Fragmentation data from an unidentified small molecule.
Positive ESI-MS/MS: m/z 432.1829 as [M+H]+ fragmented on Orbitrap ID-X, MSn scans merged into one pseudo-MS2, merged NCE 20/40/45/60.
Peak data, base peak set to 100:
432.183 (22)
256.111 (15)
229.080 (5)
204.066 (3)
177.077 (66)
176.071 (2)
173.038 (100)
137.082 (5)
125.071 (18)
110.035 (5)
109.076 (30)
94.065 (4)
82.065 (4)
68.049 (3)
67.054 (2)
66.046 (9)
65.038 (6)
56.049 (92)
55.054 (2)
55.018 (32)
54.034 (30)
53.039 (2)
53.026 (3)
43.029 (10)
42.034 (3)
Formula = C19H25N7O3S
Smiles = Cc1nn(C)c(C)c1S(=O)(=O)N1CCC(COc2ccc3nnc(C4CC4)n3n2)C1
